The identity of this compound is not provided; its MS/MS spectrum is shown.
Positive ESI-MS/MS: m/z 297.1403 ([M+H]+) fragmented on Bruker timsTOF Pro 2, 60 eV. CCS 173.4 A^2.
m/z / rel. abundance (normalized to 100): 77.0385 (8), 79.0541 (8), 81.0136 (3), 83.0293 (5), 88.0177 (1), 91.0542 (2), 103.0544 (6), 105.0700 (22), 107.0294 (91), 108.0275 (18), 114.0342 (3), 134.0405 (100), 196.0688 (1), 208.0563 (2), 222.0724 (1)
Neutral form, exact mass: 296.1325
Ion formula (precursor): C18H18FN2O+
Write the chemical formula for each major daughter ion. 134.0405 C8H5FN+, 107.0294 C7H4F+, 105.0700 C8H9+, 103.0544 C8H7+, 79.0541 C6H7+, 77.0385 C6H5+
What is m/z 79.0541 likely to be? C6H7+
What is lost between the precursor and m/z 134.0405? C10H13NO
Identify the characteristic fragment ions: 91.0542 = benzyl/tropylium, 77.0385 = phenyl
What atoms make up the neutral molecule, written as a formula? C18H17FN2O
Ring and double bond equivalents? 11
What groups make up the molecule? amide; nitrile; benzene ring; aryl fluoride
Propose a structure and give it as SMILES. Cc1ccc(CC(=O)N(C)Cc2cc(C#N)ccc2F)cc1
